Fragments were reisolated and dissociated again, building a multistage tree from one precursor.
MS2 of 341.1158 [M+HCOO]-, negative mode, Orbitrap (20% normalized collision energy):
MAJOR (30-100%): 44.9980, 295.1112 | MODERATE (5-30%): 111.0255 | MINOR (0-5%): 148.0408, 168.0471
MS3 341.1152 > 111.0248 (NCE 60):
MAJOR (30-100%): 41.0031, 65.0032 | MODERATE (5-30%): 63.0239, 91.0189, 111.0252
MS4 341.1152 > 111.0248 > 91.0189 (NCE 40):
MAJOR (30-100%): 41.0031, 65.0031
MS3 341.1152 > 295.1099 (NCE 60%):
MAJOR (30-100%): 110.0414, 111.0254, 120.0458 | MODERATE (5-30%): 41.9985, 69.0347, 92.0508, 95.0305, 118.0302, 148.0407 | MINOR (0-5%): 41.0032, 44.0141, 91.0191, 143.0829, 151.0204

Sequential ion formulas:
C15H18FN2O6- -(C9H14N2O5)-> C6H4FO- -(FH)-> C6H3O-
C15H18FN2O6- -(CH2O2)-> C14H16FN2O4-
Formula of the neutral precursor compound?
C14H17FN2O4
What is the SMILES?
NC(=O)C1(O)CCN(C(=O)COc2ccccc2F)CC1
